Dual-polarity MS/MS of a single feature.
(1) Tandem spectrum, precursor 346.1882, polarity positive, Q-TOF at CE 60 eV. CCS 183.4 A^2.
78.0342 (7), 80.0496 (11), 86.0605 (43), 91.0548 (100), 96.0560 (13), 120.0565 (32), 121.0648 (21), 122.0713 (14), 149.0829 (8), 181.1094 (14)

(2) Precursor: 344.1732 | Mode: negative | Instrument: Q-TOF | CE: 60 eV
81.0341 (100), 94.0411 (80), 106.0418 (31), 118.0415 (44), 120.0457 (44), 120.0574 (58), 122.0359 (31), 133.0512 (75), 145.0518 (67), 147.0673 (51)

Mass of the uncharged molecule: 345.1809 from 346.1882 as [M+H]+, 345.1805 from 344.1732 as [M-H]-.
1. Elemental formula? C17H23N5O3
2. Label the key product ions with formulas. from the [M+H]+ precursor, 122.0713 C6H8N3+, 121.0648 C8H9O+, 120.0565 C6H6N3+, 91.0548 C7H7+, 86.0605 C4H8NO+
3. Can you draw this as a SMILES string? COc1ccccc1CNC(=O)CN1CC(OC)CC1c1ncn[nH]1
